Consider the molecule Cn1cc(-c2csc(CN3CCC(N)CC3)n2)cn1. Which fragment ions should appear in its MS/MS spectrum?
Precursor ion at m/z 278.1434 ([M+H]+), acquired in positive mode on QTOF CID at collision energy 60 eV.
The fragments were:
138.0248 (100), 70.0662 (21), 110.0050 (11), 123.0027 (10), 81.9883 (9), 137.0178 (8), 111.0132 (6), 67.0428 (3), 105.0460 (3), 134.0720 (3), 98.0844 (3), 81.0581 (2)
